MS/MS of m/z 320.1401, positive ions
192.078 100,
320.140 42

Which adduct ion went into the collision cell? [M+H]+
Formulas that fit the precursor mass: C14H20F3N3S (-0.6 ppm), C19H17N3O2 (+2.3 ppm), C9H15F2N9O2 (+3.6 ppm), C9H23FN3O6P (+6.2 ppm), C12H14FN9O (+7.2 ppm); 42 CHNOPSFCl formulas within 10 ppm
Formula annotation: C19H17N3O2
Detected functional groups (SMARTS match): nitrile; benzene ring; morpholine
Assigned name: 5-(morpholin-4-yl)-2-[(naphthalen-1-yl)methyl]-1,3-oxazole-4-carbonitrile
Canonical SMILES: N#Cc1nc(Cc2cccc3ccccc23)oc1N1CCOCC1
Which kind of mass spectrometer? Bruker timsTOF Pro 2
CE: 20 eV
CCS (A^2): 180.8
